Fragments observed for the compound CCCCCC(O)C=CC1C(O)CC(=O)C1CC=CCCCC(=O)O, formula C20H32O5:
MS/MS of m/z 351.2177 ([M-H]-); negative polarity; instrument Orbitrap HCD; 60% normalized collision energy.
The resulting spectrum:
mz:57.0341 int:92 [C3H5O-]
mz:59.0133 int:100 [C2H3O2-]
mz:106.0418 int:58 [C7H6O-]
mz:107.0497 int:65 [C7H7O-]
mz:113.0966 int:70 [C7H13O-]
mz:121.0653 int:61 [C8H9O-]
mz:135.0809 int:53 [C9H11O-]
